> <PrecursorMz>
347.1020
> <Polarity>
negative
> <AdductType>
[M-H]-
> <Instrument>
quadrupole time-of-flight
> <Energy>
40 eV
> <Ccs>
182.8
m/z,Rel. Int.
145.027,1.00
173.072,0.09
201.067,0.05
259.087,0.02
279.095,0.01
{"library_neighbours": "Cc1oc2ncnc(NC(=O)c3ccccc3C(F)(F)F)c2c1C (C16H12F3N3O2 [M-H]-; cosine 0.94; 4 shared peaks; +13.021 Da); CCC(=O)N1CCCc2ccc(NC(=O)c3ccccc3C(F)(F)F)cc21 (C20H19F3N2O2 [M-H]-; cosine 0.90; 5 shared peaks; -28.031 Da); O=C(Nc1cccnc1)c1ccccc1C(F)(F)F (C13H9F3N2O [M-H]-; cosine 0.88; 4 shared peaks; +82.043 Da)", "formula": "C18H15F3N2O2", "fragments": "201.067 C11H9N2O2-; 173.072 C10H9N2O-; 145.027 C7H4F3-", "smiles": "O=C(Nc1cccc(N2CCCC2=O)c1)c1ccccc1C(F)(F)F"}
